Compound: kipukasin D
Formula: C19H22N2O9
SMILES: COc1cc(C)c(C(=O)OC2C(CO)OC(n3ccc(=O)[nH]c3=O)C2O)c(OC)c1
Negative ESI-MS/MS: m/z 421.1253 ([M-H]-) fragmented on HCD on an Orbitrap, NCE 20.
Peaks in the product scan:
41.9982	8	CNO-
111.0199	9	C4H3N2O2-
151.0762	15	C9H11O2-
182.0453	6	C8H8NO4-
195.0656	100	C10H11O4-
225.0510	7	C9H9N2O5-
378.1176	4	C18H20NO8-
